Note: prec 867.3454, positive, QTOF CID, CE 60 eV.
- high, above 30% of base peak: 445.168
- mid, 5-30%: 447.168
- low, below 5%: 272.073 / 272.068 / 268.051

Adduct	[2M+Na]+
Formula	C23H26N4O2S
Precursor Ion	C46H52N8NaO4S2+
Groups	amide, methoxy, thioether, benzene ring
Smiles	C(=O)(CSc1nnc(-c2cccc(C)c2)n1C)N(Cc1ccc(OC)cc1)C1CC1
